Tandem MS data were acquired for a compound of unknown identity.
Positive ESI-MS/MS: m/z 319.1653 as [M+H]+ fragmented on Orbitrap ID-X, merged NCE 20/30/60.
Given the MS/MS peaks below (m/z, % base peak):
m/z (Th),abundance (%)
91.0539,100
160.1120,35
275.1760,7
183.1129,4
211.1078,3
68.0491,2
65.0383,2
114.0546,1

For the [M+H]+ case the neutral comes to 319.1653 - 1.0073 = 318.1580 Da.
Mass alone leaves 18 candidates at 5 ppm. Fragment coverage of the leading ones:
C17H22N2O4 +0.2 ppm, 100%
C15H24F2N2OS +0.9 ppm, 91%
C11H23N6O3P +3.5 ppm, 95%
C18H18N6 -4.0 ppm, 90%
C18H23FN2S +4.5 ppm, 90%
Since C17H22N2O4 explains more fragment intensity than any rival, it was chosen (+0.2 ppm, RDBE 8).
Key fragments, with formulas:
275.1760 C16H23N2O2+, loss of carbon dioxide (CO2)
183.1129 C9H15N2O2+, loss of C8H8O2
160.1120 C11H14N+, loss of C6H9NO4
91.0539 C7H7+, loss of C10H16N2O4; benzyl/tropylium
Candidate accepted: O=C(C1CCCN1C(=O)OCc1ccccc1)N1CCOCC1, C17H22N2O4.
